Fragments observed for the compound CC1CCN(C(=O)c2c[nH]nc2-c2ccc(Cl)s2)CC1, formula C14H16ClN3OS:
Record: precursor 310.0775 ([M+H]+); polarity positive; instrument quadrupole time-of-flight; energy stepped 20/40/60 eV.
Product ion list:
210.973 100.0%,
310.078 64.3%,
100.113 39.6%,
183.963 23.0%,
155.968 18.8%,
174.997 7.3%,
154.973 5.1%,
128.957 4.8%,
167.968 3.4%,
182.979 2.7%
